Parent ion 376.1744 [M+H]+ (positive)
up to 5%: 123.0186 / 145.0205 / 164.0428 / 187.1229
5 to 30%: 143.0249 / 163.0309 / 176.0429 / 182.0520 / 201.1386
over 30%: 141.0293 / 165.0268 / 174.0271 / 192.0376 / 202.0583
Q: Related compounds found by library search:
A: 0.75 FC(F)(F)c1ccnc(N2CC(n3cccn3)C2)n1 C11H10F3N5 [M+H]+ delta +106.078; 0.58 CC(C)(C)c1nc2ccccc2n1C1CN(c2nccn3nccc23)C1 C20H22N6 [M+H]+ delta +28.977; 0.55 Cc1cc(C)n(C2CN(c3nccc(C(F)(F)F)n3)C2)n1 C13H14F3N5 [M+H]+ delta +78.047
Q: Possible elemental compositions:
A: C19H20F3N5 (+0.1 ppm), C20H25NO6 (-2.8 ppm), C11H27FN5O6P (-3.1 ppm), C18H24F3NO4 (+3.7 ppm), C24H25NOS (+3.8 ppm); 37 CHNOPSFCl formulas within 5 ppm
Q: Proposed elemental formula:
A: C19H20F3N5
Q: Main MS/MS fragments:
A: 202.0583 C8H7F3N3+; 201.1386 C13H17N2+; 187.1229 C12H15N2+; 182.0520 C8H6F2N3+; 176.0429 C6H5F3N3+; 174.0271 C6H3F3N3+; 164.0428 C5H5F3N3+
Q: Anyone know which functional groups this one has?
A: benzene ring, imidazole, pyrimidine, trifluoromethyl
Q: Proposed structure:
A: CC(C)(C)c1nc2ccccc2n1C1CN(c2nccc(C(F)(F)F)n2)C1
Q: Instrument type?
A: Orbitrap ID-X
Q: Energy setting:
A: 60% (normalized)
